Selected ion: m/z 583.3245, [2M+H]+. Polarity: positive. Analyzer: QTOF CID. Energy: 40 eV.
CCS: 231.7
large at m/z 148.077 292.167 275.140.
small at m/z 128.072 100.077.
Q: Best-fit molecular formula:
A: C15H21N3O3
Q: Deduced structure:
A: CC(C)(CNC(=O)C1NCCOc2ccccc21)C(N)=O
